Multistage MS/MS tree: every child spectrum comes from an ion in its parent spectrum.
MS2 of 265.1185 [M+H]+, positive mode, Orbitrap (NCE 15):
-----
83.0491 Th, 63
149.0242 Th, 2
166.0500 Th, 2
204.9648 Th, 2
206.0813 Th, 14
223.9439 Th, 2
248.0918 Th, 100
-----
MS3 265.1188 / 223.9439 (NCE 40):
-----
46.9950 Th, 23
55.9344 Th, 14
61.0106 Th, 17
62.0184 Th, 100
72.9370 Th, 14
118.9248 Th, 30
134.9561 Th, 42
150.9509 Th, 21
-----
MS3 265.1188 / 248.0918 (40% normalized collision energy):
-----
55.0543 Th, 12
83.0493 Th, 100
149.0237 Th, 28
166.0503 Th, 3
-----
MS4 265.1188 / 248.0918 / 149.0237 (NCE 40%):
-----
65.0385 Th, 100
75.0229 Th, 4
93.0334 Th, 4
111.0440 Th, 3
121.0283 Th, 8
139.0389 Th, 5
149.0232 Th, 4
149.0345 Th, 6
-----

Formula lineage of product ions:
C13H17N2O4+, minus H3N gives C13H14NO4+, minus C5H9NO gives C8H5O3+
{"formula": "C13H16N2O4", "smiles": "CC(C)(CC(N)=O)NC(=O)c1ccc(C(=O)O)cc1"}
